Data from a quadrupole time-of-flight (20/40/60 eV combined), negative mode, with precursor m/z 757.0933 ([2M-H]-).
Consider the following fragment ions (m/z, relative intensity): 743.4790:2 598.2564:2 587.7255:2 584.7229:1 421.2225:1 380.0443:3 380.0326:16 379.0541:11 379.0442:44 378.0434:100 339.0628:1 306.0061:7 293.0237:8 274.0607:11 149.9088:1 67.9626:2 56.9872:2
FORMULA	C15H14ClN5O3S
